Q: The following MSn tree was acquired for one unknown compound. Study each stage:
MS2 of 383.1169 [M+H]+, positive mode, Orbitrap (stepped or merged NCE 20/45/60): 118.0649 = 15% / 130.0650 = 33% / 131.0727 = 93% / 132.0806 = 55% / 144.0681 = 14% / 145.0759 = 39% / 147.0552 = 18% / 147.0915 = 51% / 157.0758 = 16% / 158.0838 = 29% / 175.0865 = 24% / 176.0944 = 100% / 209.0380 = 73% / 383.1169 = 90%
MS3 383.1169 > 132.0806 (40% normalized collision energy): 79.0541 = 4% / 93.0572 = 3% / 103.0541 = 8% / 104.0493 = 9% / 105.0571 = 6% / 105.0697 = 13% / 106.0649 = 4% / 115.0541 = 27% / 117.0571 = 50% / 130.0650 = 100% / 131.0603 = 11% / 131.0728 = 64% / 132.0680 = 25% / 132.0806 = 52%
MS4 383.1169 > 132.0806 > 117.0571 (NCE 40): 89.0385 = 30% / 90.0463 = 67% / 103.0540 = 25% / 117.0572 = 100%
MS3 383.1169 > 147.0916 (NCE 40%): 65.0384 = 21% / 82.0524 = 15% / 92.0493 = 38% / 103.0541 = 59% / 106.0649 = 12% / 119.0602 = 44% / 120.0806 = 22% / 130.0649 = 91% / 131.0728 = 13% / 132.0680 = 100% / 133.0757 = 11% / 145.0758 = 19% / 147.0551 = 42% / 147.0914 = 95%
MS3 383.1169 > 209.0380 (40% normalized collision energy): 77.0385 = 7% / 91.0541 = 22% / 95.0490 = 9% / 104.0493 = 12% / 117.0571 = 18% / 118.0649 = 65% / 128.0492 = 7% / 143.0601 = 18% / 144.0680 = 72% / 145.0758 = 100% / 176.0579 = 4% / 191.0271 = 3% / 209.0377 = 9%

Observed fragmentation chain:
C19H19N4O3S+ -(C10H9N3O3S)-> C9H10N+ -(CH3)-> C8H7N+
C19H19N4O3S+ -(C10H8N2O3S)-> C9H11N2+
C19H19N4O3S+ -(C10H10N2O)-> C9H9N2O2S+
Question: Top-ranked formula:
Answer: C19H18N4O3S
Question: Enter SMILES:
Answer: O=C1CCCc2cc(NS(=O)(=O)c3cnn(-c4ccccc4)c3)ccc2N1
